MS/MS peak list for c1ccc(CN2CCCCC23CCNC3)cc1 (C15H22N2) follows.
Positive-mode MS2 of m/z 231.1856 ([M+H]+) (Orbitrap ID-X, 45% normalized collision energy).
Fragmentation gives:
strong (>30%): 91.0539 [C7H7+]
medium (5-30%): 124.1119 [C8H14N+] 214.1592 [C15H20N+]
weak (<5%): 96.0805 [C6H10N+] 120.0806 [C8H10N+] 122.0962 [C8H12N+] 186.1277 [C13H16N+] 202.1591 [C14H20N+] 203.1544 [C13H19N2+] 231.1857 [C15H23N2+]
